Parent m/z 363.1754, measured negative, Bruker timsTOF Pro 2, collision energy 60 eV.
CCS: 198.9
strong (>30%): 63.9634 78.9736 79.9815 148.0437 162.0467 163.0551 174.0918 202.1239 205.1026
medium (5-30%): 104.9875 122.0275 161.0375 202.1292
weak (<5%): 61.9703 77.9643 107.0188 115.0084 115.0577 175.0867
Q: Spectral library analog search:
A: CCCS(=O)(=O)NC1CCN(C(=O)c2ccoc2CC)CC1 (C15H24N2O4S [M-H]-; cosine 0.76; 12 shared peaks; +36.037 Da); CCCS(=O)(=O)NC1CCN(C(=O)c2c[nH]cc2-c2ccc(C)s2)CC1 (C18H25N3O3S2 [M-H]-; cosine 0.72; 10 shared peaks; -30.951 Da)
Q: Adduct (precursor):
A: [M-H]-
Q: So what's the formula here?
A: C19H28N2O3S
Q: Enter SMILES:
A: CCCS(=O)(=O)NC1CCN(C(=O)CC2CCc3ccccc32)CC1
